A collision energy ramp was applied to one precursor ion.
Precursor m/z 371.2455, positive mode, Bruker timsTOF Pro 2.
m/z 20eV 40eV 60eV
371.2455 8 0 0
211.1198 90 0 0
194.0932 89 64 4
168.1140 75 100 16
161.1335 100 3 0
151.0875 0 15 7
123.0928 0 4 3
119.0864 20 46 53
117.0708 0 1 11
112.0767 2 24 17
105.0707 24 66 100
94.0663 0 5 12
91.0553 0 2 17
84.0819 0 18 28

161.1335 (C12H17+) is most intense at low collision energy but is overtaken by 105.0707 (C8H9+) at high collision energy.
1. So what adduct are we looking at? [M+H]+
2. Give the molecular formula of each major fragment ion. 211.1198 C9H15N4O2+, 194.0932 C9H12N3O2+, 168.1140 C8H14N3O+, 161.1335 C12H17+, 151.0875 C8H11N2O+, 112.0767 C6H10NO+, 105.0707 C8H9+, 94.0663 C6H8N+
3. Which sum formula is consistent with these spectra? C21H30N4O2
4. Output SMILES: Cc1cccc(C(NC(=O)N2CCC(c3nc(C)no3)CC2)C(C)(C)C)c1
5. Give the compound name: N-[2,2-dimethyl-1-(3-methylphenyl)propyl]-4-(3-methyl-1,2,4-oxadiazol-5-yl)piperidine-1-carboxamide
